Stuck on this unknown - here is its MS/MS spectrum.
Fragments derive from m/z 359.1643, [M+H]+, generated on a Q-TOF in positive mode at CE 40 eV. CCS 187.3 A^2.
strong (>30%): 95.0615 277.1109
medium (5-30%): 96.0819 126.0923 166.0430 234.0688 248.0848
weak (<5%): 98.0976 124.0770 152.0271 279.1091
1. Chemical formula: C19H23ClN4O
2. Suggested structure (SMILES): Cn1ccnc1CN1CCC(C(=O)N2CCc3cc(Cl)ccc32)CC1
3. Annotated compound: 5-chloro-1-{1-[(1-methyl-1H-imidazol-2-yl)methyl]piperidine-4-carbonyl}-2,3-dihydro-1H-indole
